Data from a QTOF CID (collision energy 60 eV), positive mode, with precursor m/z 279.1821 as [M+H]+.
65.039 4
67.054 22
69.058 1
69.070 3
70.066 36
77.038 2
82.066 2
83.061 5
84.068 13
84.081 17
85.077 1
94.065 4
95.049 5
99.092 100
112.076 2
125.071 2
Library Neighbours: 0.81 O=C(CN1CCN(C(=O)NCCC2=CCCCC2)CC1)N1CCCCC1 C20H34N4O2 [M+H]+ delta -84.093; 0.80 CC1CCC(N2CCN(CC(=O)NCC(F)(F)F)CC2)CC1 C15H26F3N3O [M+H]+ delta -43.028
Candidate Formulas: C14H22N4O2 (+2.0 ppm), C11H23FN4O3 (-2.1 ppm), C14H30OS2 (+3.7 ppm), C12H27N2O3P (-4.0 ppm), C13H27ClN2O2 (-4.6 ppm); 7 CHNOPSFCl formulas within 10 ppm
Formula: C14H22N4O2
Precursor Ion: C14H23N4O2+
Fragments: 99.092 C5H11N2+; 95.049 C6H7O+; 94.065 C6H8N+; 84.081 C5H10N+; 84.068 C4H8N2+; 83.061 C4H7N2+; 70.066 C4H8N+; 67.054 C5H7+
Groups: amide; primary amine; tertiary amine; piperazine
Smiles: NC1CCCC1C(=O)N1CCN(Cc2ccon2)CC1
Name: 2-{4-[(1,2-oxazol-3-yl)methyl]piperazine-1-carbonyl}cyclopentan-1-amine
